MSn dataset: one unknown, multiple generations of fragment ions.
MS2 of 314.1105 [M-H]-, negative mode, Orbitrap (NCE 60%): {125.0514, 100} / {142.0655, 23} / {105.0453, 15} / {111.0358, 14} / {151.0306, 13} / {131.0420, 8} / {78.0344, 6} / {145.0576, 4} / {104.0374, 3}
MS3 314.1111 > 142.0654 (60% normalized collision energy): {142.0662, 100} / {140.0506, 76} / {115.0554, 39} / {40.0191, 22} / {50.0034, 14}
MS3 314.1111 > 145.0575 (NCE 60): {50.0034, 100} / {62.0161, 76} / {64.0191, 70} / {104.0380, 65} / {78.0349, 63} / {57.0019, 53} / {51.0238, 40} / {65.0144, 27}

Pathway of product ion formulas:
C17H14F2N3O- -(C7H6F2N2O)-> C10H8N-
C17H14F2N3O- -(C11H7NO)-> C6H7F2N2-
Question: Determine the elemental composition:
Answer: C17H15F2N3O
Question: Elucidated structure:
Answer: c1(NC(=O)Cn2nc(C(F)F)cc2C)cccc2ccccc12
